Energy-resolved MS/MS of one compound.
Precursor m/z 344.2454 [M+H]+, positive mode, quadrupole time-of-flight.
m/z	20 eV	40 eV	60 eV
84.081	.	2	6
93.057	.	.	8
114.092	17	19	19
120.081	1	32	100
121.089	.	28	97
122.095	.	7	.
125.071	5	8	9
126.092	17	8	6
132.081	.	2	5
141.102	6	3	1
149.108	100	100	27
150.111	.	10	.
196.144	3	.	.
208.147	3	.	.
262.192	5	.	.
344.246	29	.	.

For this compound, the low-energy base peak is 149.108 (C9H13N2+) and the high-energy base peak is 120.081 (C8H10N+).
fragments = 149.108 C9H13N2+; 126.092 C7H12NO+; 121.089 C8H11N+; 120.081 C8H10N+; 114.092 C6H12NO+
formula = C19H29N5O
smiles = C1(c2nccn2C)C(CNC(C)c2cncc(C)c2)OCCN1CC
